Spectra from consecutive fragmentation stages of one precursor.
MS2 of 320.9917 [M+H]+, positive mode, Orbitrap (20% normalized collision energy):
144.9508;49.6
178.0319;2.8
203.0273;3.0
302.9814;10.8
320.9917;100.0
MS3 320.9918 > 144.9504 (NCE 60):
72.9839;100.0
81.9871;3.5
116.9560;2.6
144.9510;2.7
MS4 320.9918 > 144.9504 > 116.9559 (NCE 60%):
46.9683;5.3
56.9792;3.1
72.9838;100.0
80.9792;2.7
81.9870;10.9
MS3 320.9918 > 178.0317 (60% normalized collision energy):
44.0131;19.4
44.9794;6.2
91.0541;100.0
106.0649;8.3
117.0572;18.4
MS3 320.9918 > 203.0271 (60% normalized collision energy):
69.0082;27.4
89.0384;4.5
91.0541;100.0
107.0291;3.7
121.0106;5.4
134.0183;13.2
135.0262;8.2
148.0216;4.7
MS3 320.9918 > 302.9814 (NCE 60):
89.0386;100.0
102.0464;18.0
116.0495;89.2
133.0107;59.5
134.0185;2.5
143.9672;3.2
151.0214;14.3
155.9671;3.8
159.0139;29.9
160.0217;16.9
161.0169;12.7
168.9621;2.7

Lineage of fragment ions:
C14H10ClN2OS2+ -(C9H8N2S)-> C5H2ClOS+ -(CO)-> C4H2ClS+
C14H10ClN2OS2+ -(C4H3ClS)-> C10H7N2OS+
C14H10ClN2OS2+ -(H2O)-> C14H8ClN2S2+
FORMULA	C14H9ClN2OS2
SMILES	n1c(-c2ccccc2)csc1NC(=O)c1ccc(Cl)s1
